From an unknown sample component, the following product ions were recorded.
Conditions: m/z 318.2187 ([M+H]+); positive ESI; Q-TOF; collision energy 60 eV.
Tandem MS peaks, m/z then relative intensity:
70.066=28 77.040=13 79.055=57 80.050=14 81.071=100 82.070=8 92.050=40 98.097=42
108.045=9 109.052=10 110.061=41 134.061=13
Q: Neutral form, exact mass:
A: 317.2103
Q: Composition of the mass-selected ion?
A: C18H28N3O2+
Q: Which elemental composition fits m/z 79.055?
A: C6H7+
Q: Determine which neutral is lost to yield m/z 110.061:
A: C12H20N2O
Q: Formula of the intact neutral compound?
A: C18H27N3O2
Q: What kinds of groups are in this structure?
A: amide; secondary amine; pyridine
Q: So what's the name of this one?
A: N-(4-{[(2R,3S)-2-(pyridin-4-yl)oxan-3-yl]amino}cyclohexyl)acetamide
Q: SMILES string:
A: C1CCC(NC2CCC(NC(C)=O)CC2)C(c2ccncc2)O1
